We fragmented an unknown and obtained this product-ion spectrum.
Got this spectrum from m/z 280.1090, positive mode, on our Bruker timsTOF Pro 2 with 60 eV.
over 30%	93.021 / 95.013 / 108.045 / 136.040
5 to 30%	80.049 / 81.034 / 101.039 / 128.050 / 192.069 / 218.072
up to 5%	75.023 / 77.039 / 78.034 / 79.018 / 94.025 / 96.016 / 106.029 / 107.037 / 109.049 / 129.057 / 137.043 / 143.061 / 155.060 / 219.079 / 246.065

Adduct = [M+H]+
Formula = C16H13N3O2
Smiles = COc1ccc(C(=O)Nc2cccc3cccnc23)cn1
